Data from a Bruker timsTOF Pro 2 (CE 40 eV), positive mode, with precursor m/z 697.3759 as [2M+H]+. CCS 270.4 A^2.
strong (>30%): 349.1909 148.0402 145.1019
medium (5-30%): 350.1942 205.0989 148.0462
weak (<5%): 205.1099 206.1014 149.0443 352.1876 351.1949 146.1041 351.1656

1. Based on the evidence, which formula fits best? C22H24N2O2
2. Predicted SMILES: Cc1ccccc1C1CC(N(C(=O)c2ccc(C(N)=O)cc2)C2CC2)C1
